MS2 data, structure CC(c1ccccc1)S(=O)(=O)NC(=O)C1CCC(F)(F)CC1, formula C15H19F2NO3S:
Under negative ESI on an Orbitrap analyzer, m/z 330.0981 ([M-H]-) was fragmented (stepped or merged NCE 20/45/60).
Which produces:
large (30-100%): 330.098 / 41.998
medium (5-30%): 225.027
small (0-5%): 105.960
